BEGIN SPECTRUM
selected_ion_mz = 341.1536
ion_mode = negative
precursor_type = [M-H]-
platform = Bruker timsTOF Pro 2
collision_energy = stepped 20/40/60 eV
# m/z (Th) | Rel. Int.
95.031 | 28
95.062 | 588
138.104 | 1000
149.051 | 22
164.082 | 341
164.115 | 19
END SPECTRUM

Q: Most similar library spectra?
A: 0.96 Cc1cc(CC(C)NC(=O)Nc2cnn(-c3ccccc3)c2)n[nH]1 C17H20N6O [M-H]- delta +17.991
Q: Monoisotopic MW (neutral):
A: 342.1604
Q: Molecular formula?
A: C17H19FN6O
Q: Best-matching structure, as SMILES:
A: Cc1cc(CC(C)NC(=O)Nc2cnn(-c3ccccc3F)c2)n[nH]1
